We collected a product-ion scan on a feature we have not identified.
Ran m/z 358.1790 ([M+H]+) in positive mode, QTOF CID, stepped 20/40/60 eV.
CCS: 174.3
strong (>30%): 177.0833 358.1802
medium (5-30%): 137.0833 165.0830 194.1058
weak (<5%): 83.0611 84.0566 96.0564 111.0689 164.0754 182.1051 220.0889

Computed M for [M+H]+: 358.1790 - 1.0073 = 357.1717
Taking C17H20FN7O from the 53 candidates at 10 ppm (+1.1 ppm error, RDBE 11).
Proposed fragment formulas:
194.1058 C8H12N5O+, loss of C9H9FN2
182.1051 C7H12N5O+, loss of C10H9FN2
177.0833 C10H10FN2+, loss of C7H11N5O
165.0830 C9H10FN2+, loss of C8H11N5O
83.0611 C4H7N2+, loss of C13H14FN5O
Fragment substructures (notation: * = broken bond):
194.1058 *CNC(=O)C1Cn2c(C)nnc2CN1
182.1051 *NC(=O)C1Cn2c(C)nnc2CN1
177.0833 *CCc1nc2c(F)cccc2n1C
165.0830 *Cc1nc2c(F)cccc2n1C
Identified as Cc1nnc2n1CC(C(=O)NCCc1nc3c(F)cccc3n1C)NC2 (molecular formula C17H20FN7O).
Isomeric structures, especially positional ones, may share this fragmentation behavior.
